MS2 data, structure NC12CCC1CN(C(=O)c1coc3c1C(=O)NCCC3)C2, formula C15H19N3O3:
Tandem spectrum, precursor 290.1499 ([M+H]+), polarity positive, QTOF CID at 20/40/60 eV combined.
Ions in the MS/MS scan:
productMz = np.array([77.040,104.051,132.045,150.019,156.058,160.040,177.067,178.051,184.051,185.060,212.083,230.093,232.097,254.130,272.140,290.150])
rel_int = np.array([0.072,0.050,0.035,0.086,0.029,0.345,0.022,0.586,0.021,0.101,0.209,0.659,0.037,0.028,1.000,0.519])
assignment = ["C6H5+","C7H6N+","C8H6NO+","C7H4NO3+","","C9H6NO2+","C9H9N2O2+","C9H8NO3+","C10H6N3O+","C12H9O2+","C12H10N3O+","C12H12N3O2+","C13H14NO3+","","C15H18N3O2+","C15H20N3O3+"]
